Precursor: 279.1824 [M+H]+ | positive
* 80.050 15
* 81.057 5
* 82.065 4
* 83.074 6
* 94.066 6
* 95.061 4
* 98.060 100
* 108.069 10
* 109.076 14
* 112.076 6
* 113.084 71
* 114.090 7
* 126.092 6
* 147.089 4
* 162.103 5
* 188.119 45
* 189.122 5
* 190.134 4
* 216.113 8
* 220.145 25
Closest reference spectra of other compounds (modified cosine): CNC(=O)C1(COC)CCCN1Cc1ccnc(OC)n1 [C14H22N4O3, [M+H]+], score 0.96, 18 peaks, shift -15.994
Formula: C14H22N4O2
Peak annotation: 220.145 C12H18N3O+; 216.113 C12H14N3O+; 188.119 C11H14N3+; 126.092 C7H12NO+; 109.076 C6H9N2+; 108.069 C6H8N2+; 98.060 C5H8NO+; 80.050 C5H6N+
What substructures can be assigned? amide; methoxy; tertiary amine; pyrrolidine; pyrimidine
Translate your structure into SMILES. CNC(=O)C1(COC)CCCN1Cc1cc(C)ncn1
Can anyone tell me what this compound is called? 2-(methoxymethyl)-N-methyl-1-[(6-methylpyrimidin-4-yl)methyl]pyrrolidine-2-carboxamide
Which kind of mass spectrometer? Bruker timsTOF Pro 2
Collision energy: 40 eV
CCS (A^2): 164.8
